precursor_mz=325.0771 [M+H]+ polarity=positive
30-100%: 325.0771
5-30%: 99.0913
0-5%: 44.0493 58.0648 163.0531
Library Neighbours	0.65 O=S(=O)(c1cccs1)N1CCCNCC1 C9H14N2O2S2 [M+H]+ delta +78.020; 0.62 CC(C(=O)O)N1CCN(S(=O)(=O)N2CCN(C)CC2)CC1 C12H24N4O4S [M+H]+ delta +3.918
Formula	C15H17ClN2O2S
Precursor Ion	C15H18ClN2O2S+
Class	Naphthalene sulfonic acids and derivatives
Smiles	O=S(=O)(c1cccc2c(Cl)cccc12)N1CCCNCC1
Name	ML-9 free base
Instrument	Orbitrap ID-X
Collision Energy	NCE 20%
